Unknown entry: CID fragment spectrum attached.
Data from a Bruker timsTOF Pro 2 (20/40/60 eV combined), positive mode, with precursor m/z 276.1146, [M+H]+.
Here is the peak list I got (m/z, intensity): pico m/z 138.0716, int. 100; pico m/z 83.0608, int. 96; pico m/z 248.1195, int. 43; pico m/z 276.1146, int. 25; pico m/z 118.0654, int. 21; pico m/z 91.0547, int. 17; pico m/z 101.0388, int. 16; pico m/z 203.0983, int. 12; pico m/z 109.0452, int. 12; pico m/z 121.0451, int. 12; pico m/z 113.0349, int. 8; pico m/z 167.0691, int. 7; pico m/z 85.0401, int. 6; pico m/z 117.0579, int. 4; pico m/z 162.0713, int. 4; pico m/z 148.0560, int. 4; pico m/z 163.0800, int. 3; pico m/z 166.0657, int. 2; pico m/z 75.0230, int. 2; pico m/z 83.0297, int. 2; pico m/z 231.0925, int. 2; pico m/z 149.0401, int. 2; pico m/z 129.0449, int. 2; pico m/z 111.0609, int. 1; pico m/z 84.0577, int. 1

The [M+H]+ assignment implies a neutral mass of 276.1146 - 1.0073 = 275.1073 Da.
A 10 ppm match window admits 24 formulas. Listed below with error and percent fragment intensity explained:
C14H14FN3O2 +1.2 ppm, 100%
C11H15F2N3O3 -3.0 ppm, 77%
C7H11F2N9O +6.8 ppm, 83%
C9H17N5O3S +7.7 ppm, 75%
The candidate C14H14FN3O2 wins on explained fragment intensity; error +1.2 ppm, RDBE 9.
Subformula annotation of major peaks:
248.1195 C13H15FN3O+, loss of carbon monoxide (CO)
203.0983 C12H12FN2+, loss of C2H3NO2
138.0716 C8H9FN+, loss of C6H6N2O2
121.0451 C8H6F+, loss of C6H9N3O2
118.0654 C8H8N+, loss of C6H7FN2O2
109.0452 C7H6F+, loss of C7H9N3O2; fluorobenzyl
101.0388 C8H5+, loss of C6H10FN3O2
91.0547 C7H7+, loss of C7H8FN3O2; benzyl/tropylium
83.0608 C4H7N2+, loss of C10H8FNO2
Here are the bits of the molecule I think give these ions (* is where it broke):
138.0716 *NC(*)Cc1cccc(F)c1
121.0451 *C(*)Cc1cccc(F)c1
109.0452 *Cc1cccc(F)c1
91.0547 *Cc1cccc(*)c1
The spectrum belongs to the C14H14FN3O2 compound N#CCCC1NC(=O)C(Cc2cccc(F)c2)NC1=O.
